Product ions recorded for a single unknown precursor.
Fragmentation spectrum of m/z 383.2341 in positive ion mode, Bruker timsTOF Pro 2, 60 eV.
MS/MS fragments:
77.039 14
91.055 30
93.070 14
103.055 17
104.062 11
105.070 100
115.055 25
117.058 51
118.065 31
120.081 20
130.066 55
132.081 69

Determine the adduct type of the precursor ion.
[M+H]+
Neutral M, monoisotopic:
382.2256
Which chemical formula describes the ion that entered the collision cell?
C23H31N2O3+
Main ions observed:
132.081 C9H10N+; 130.066 C9H8N+; 120.081 C8H10N+; 118.065 C8H8N+; 117.058 C8H7N+; 115.055 C9H7+; 105.070 C8H9+; 91.055 C7H7+
Q: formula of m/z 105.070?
C8H9+
For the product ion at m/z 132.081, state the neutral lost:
C14H21NO3
Which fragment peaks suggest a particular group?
91.055 = benzyl/tropylium; 77.039 = phenyl
What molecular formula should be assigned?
C23H30N2O3
DBE:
10
Key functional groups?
amide, methoxy, tertiary amine, benzene ring, morpholine
SMILES:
COCc1ccccc1CNC(=O)CN1CC(c2ccccc2)OCC1(C)C
Identified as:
2-(5,5-dimethyl-2-phenylmorpholin-4-yl)-N-{[2-(methoxymethyl)phenyl]methyl}acetamide
